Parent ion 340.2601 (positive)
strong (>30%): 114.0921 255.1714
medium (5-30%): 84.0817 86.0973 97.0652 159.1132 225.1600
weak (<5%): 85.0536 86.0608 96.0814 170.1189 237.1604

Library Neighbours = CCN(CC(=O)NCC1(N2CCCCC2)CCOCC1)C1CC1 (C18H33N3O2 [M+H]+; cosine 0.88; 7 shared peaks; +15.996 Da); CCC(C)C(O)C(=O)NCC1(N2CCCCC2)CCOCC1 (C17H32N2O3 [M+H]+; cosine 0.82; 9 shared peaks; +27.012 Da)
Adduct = [M+H]+
Formula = C18H33N3O3
Fragments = 255.1714 C13H23N2O3+; 114.0921 C6H12NO+; 86.0973 C5H12N+
Diagnostic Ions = 84.0817 = tetrahydropyridinium (piperidine type)
Smiles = CCN1CCOC(C(=O)NCC2(N3CCCCC3)CCOCC2)C1
Instrument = Bruker timsTOF Pro 2
Collision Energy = 40 eV
Ccs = 185.2
